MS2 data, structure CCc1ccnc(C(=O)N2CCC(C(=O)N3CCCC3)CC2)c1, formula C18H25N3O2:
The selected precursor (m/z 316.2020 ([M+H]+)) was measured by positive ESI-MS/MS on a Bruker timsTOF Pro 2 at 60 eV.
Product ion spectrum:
                  MZ    RelativeIntensity
             106.066                  100
              79.055                   17
              77.040                   17
             124.076                    9
             134.061                    2
